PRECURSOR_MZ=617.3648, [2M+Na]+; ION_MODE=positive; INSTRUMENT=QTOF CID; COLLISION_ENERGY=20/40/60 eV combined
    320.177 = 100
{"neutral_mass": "297.1875", "formula": "C15H27N3OS", "fragments": "320.177 C15H27N3NaOS+"}
